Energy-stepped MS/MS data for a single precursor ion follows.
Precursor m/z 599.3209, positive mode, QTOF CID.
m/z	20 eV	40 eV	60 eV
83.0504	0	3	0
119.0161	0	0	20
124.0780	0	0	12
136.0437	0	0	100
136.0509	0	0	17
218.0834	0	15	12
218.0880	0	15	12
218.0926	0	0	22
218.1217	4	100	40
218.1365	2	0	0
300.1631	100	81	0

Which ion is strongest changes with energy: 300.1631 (C15H26NO3S+) at the low end, 136.0437 (C4H10NO2S+) at the high end.
Which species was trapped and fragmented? [2M+H]+
Neutral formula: C15H25NO3S
Proposed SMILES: C=CCCC(=O)N(C1CCCCC1)C1CCS(=O)(=O)C1
What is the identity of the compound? N-cyclohexyl-N-(1,1-dioxo-1lambda6-thiolan-3-yl)pent-4-enamide
